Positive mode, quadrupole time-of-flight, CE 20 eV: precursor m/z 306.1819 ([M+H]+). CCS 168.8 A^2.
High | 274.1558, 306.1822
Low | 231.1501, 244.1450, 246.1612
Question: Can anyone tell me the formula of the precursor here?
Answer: C16H24N3O3+
Question: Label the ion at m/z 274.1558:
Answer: C15H20N3O2+
Question: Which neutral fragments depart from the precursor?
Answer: CH4O (methanol) to 274.1558
Question: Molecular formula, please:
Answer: C16H23N3O3
Question: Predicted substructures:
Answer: methoxy; carbamate; piperidine; pyrimidine
Question: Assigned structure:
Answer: C1CC(c2nccc(C3CCOCC3)n2)CCN1C(=O)OC
